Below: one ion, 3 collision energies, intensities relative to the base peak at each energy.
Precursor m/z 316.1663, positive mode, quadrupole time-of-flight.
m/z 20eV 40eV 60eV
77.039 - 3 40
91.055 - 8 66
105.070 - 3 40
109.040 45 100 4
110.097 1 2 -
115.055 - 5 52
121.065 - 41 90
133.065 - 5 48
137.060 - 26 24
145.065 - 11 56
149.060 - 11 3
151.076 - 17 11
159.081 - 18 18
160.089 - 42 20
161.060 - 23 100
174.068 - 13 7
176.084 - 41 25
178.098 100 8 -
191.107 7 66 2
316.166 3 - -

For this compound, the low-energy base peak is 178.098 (C9H12N3O+) and the high-energy base peak is 161.060 (C10H9O2+).
1. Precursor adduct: [M+H]+
2. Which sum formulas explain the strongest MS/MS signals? 191.107 C12H15O2+; 178.098 C9H12N3O+; 176.084 C9H10N3O+; 161.060 C10H9O2+; 160.089 C9H10N3+; 159.081 C11H11O+; 151.076 C9H11O2+; 149.060 C9H9O2+
3. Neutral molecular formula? C17H21N3O3
4. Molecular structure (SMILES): C1(c2noc(N3CCCC3c3ccc(OC)cc3OC)n2)CC1
5. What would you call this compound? 3-cyclopropyl-5-[2-(2,4-dimethoxyphenyl)pyrrolidin-1-yl]-1,2,4-oxadiazole
